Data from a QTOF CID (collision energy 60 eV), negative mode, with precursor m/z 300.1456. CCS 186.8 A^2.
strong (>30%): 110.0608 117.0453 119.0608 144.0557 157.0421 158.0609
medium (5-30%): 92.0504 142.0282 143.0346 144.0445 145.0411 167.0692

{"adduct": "[M-H]-", "candidate_formulas": "C12H23ClF3N3 (-1.3 ppm), C15H19N5O2 (-3.3 ppm), C7H21ClFN9O (-4.3 ppm), C9H25Cl2N7 (-6.6 ppm); 22 CHNOPSFCl formulas within 10 ppm", "formula": "C15H19N5O2", "rdbe": "9", "smiles": "COCCC1(C(=O)Nc2ccc(Cc3nnn[nH]3)cc2)CC1", "name": "1-(2-methoxyethyl)-N-{4-[(1H-1,2,3,4-tetrazol-5-yl)methyl]phenyl}cyclopropane-1-carboxamide"}
